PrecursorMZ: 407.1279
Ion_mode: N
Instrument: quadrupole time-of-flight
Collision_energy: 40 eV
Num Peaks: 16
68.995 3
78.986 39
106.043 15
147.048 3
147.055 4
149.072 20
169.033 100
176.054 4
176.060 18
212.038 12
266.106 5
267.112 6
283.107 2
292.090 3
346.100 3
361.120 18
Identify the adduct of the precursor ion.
[M+HCOO]-
Neutral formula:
C18H22N2O4S
PRECURSOR_FORMULA:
C19H23N2O6S-
Annotate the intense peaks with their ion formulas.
169.033 C8H9O2S-, 149.072 C8H9N2O-, 78.986 CH3O2S-
Detected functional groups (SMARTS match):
amide, sulfone, methoxy, benzene ring, pyridine
SMILES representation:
c1(CNC(=O)c2cc(S(C)(=O)=O)ccc2C)ncc(C)c(OC)c1C
Compound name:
5-methanesulfonyl-N-[(4-methoxy-3,5-dimethylpyridin-2-yl)methyl]-2-methylbenzamide
